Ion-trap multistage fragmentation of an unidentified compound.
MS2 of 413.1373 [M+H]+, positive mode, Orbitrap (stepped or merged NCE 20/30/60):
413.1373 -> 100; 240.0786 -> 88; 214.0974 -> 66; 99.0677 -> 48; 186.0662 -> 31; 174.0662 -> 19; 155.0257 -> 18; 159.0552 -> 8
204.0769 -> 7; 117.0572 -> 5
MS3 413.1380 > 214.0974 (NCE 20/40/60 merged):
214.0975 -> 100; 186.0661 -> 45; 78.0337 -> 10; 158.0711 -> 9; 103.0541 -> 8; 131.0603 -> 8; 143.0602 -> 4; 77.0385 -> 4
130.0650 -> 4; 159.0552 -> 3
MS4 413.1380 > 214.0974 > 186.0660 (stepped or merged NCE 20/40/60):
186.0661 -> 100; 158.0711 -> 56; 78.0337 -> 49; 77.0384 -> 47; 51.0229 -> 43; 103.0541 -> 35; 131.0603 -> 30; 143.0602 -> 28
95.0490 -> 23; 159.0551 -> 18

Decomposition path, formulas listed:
C21H22ClN4O3+ -(C9H10ClNO2)-> C12H12N3O+ -(C2H4)-> C10H8N3O+
Write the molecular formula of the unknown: C21H21ClN4O3. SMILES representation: Cc1cc(OCC(=O)NCCCn2nc(-c3ccncc3)ccc2=O)ccc1Cl.
